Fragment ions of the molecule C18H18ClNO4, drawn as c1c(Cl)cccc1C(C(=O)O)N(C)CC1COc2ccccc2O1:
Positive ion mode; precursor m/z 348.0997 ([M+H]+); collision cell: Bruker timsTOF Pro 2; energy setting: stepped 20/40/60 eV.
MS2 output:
"m/z","INTENSITY"
"77.040","21"
"113.016","18"
"121.029","6"
"125.016","8"
"136.053","8"
"141.011","20"
"148.053","5"
"169.006","15"
"180.103","14"
"194.074","6"
"302.095","38"
"348.101","100"
